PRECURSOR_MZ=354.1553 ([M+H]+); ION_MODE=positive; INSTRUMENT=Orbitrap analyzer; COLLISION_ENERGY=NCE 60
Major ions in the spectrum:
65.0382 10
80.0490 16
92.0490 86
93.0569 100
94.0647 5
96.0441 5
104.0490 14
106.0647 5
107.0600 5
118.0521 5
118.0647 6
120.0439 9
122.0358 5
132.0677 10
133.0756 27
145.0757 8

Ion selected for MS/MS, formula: C18H20N5O3+. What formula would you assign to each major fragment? 120.0439 C7H6NO+, 106.0647 C7H8N+, 104.0490 C7H6N+, 94.0647 C6H8N+, 93.0569 C6H7N+, 92.0490 C6H6N+, 80.0490 C5H6N+. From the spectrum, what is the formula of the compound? C18H19N5O3. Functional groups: amide; methoxy; benzene ring; pyridine. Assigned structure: COc1cc(NC(=O)c2nnn(Cc3ccncc3)c2C)cc(OC)c1.
